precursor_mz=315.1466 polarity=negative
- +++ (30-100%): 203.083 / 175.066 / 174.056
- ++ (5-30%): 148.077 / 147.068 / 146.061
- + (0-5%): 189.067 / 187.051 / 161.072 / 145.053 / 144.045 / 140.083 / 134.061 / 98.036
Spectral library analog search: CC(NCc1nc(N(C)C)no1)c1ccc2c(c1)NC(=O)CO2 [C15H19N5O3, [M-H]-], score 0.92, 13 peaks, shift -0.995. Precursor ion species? [M-H]-. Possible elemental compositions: C16H20N4O3 (+1.1 ppm), C13H26F2O4S (+6.0 ppm), C10H22F2N4O5 (-6.2 ppm), C11H26FN2O5P (-7.8 ppm); 37 CHNOPSFCl formulas within 10 ppm. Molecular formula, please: C16H20N4O3. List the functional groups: lactam, secondary amine, benzene ring. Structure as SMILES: CC(C)c1noc(CNC(C)c2ccc3c(c2)NC(=O)CO3)n1. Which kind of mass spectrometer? Bruker timsTOF Pro 2. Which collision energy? 40 eV. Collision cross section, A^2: 182.3.
